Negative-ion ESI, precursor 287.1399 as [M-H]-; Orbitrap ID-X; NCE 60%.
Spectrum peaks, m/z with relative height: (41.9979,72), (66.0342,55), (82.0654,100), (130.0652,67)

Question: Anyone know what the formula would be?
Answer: C16H20N2O3
Question: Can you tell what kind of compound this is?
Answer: Carboxylic acids and derivatives
Question: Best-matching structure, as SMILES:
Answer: CC(C)CC(NC(=O)c1ccc2ccn(C)c2c1)C(=O)O
